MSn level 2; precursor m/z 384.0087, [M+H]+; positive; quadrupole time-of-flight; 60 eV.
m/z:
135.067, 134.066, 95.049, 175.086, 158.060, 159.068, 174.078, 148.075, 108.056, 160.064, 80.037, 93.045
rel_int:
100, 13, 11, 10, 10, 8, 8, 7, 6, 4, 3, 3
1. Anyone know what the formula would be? C14H11Cl2N5O2S
2. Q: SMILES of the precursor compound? Cc1cc(NS(=O)(=O)c2cc(Cl)cc(Cl)c2)n(-c2ncccn2)n1
